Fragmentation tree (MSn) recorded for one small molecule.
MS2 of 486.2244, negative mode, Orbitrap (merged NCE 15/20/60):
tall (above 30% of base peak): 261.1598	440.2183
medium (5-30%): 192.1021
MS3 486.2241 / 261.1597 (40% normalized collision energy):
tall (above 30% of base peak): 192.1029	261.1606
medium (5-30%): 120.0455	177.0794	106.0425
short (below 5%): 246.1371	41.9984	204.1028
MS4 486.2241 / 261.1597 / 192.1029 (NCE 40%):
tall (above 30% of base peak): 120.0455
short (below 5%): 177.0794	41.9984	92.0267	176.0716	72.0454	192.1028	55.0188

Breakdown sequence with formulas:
C25H32N3O7-, minus C10H11NO5 gives C15H21N2O2-, minus C4H7N gives C11H14NO2-
Adduct	[M+HCOO]-
Formula	C24H31N3O5
Smiles	c1(OC)cccc(CNC(=O)C2(C)CCCN(C(=O)Nc3cc(OC)cc(OC)c3)C2)c1
Name	N1-(3,5-DIMETHOXYPHENYL)-N3-[(3-METHOXYPHENYL)METHYL]-3-METHYLPIPERIDINE-1,3-DICARBOXAMIDE
